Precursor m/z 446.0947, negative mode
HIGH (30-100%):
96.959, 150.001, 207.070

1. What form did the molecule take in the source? [M+Cl]-
2. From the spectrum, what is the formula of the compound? C21H21N3O4S
3. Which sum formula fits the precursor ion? C21H21ClN3O4S-
4. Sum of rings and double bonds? 13
5. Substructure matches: amide; thioether; benzene ring
6. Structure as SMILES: CCCCC(=O)Nc1ccc(SCc2nnc(-c3ccc4c(c3)OCO4)o2)cc1
7. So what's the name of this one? N-[4-({[5-(2H-1,3-BENZODIOXOL-5-YL)-1,3,4-OXADIAZOL-2-YL]METHYL}SULFANYL)PHENYL]PENTANAMIDE
8. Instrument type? Orbitrap ID-X
9. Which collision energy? NCE 60
